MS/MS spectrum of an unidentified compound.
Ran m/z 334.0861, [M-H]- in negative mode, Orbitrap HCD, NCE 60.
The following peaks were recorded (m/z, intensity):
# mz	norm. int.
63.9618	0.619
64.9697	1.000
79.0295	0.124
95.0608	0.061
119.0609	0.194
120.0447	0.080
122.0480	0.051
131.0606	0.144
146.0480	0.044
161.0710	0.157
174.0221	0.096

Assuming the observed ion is [M-H]-, M is 334.0861 + 1.0073 = 335.0934 Da.
39 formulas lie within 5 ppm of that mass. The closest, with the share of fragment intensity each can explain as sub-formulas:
C10H18ClN7O2S +0.8 ppm, 100%
C9H18N7O3PS +1.3 ppm, 100%
C15H17N3O4S -1.8 ppm, 100%
C8H23ClN5O3PS -4.2 ppm, 79%
Fragment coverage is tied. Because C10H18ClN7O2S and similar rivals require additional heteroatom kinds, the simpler C15H17N3O4S is chosen (-1.8 ppm; RDBE 9).
Candidate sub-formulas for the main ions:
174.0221 C6H8NO3S-, loss of C9H8N2O
161.0710 C9H9N2O-, loss of C6H7NO3S
131.0606 C8H7N2-, loss of C7H9NO4S
119.0609 C7H7N2-, loss of C8H9NO4S
79.0295 C4H3N2-, loss of C11H13NO4S
64.9697 HO2S-, loss of C15H15N3O2
63.9618 O2S-, loss of C15H16N3O2
Annotation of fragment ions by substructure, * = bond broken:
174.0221 *S(=O)(=O)NCc1ccc(C)o1
161.0710 *c1ccc(-c2n[nH]c(C)c2C)o1
Answer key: 5-(3,4-DIMETHYL-1H-PYRAZOL-5-YL)-N-[(5-METHYLFURAN-2-YL)METHYL]FURAN-2-SULFONAMIDE (C15H17N3O4S); SMILES Cc1ccc(CNS(=O)(=O)c2ccc(-c3n[nH]c(C)c3C)o2)o1
